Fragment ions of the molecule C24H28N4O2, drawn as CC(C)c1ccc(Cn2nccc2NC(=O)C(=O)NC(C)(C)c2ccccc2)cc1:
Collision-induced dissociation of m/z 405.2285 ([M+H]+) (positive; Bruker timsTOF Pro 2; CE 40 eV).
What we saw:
>30%: 105.0704 [C8H9+],133.1020 [C10H13+]
5-30%: 91.0547 [C7H7+]
<5%: 117.0704 [C9H9+],118.0782 [C9H10+],119.0856 [C9H11+],131.0862 [C10H11+]
CCS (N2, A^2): 214.3
